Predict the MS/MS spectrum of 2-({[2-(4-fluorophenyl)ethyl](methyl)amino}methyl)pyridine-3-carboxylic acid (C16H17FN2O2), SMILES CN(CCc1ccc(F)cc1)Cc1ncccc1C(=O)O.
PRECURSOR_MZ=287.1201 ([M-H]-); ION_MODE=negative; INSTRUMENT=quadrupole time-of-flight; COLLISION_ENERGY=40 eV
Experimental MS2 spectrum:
101.040,100 [C8H5-]
121.046,72 [C8H6F-]
78.036,40
119.061,22 [C7H7N2-]
92.051,11 [C6H6N-]
95.031,9 [C6H4F-]
121.078,3
117.044,3 [C7H5N2-]
